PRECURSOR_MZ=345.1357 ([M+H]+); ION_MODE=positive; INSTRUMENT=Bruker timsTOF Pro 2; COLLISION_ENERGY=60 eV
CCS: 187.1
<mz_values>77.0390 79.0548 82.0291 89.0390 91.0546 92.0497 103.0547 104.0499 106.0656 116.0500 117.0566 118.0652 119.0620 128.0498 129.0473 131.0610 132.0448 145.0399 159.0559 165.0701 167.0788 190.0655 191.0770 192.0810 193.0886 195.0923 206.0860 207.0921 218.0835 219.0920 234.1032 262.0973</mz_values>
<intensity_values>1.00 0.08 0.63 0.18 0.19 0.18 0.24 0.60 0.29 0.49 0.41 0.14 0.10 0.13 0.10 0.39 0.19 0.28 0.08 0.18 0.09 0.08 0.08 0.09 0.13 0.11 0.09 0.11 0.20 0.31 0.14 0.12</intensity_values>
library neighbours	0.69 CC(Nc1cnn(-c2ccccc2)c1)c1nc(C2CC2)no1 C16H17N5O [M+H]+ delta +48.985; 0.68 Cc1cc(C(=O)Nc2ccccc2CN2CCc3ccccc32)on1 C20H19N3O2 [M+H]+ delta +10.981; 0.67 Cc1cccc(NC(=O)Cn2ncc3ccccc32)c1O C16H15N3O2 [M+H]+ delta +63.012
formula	C20H16N4O2
diagnostic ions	77.0390 = phenyl
smiles	Cc1cc(C(=O)Nc2cc(-c3ccccc3)nn2-c2ccccc2)on1
